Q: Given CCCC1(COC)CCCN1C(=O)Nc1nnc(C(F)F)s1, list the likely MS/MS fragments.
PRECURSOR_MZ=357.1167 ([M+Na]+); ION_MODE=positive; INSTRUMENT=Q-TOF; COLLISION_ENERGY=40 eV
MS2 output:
| M/Z | RelativeIntensity | annotation |
| ---: | ---: | ---: |
| 227.0720 | 107 |  |
| 193.1003 | 935 |  |
| 184.1006 | 291 |  |
| 180.1389 | 221 |  |
| 180.1347 | 630 | C9H19NNaO+ |
| 174.0918 | 147 |  |
| 171.1130 | 279 | C8H15N2O2+ |
| 161.0959 | 658 |  |
| 157.0468 | 229 |  |
| 156.1382 | 224 | C9H18NO+ |
| 131.0473 | 254 | C7H8NaO+ |
| 124.1111 | 1000 | C8H14N+ |
| 114.0562 | 323 |  |
| 112.1117 | 275 | C7H14N+ |
| 98.0618 | 124 |  |
| 87.0446 | 259 |  |
| 83.9992 | 97 |  |
